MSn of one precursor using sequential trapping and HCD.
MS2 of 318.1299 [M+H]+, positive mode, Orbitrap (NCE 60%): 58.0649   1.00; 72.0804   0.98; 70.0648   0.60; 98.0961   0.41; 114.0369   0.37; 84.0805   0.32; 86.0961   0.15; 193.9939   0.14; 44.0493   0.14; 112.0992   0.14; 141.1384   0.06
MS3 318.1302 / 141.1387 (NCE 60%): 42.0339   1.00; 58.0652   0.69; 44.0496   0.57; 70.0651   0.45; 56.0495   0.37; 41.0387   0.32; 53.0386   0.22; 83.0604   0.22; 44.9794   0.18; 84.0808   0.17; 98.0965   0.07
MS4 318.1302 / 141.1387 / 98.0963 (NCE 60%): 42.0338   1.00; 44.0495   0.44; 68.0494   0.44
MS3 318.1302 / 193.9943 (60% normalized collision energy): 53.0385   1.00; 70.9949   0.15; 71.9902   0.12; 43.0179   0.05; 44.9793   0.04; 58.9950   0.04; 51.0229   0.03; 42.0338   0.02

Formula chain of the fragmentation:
C13H24N3O2S2+, minus C5H7NO2S2 gives C8H17N2+, minus C2H5N gives C6H12N+
Question: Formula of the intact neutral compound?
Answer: C13H23N3O2S2
Question: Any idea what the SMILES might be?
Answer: CCC1CN(C)CCCN1S(=O)(=O)c1nc(C)c(C)s1
